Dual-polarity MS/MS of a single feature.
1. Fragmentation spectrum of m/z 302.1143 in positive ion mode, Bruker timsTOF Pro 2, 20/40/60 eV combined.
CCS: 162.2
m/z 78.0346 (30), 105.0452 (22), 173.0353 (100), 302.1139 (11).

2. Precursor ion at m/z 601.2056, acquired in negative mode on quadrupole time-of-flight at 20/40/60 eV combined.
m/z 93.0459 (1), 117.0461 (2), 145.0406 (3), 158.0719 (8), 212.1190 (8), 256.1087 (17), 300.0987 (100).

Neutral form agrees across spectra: 301.1070 from 302.1143 as [M+H]+, 301.1064 from 601.2056 as [2M-H]-.
Q: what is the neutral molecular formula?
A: C15H15N3O4
Q: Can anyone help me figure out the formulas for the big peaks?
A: from the [M+H]+ precursor, 173.0353 C9H5N2O2+; 78.0346 C5H4N+
Q: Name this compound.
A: 1-{4-oxo-4H-pyrido[1,2-a]pyrimidine-3-carbonyl}piperidine-3-carboxylic acid
Q: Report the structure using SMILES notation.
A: O=C(O)C1CCCN(C(=O)c2cnc3ccccn3c2=O)C1
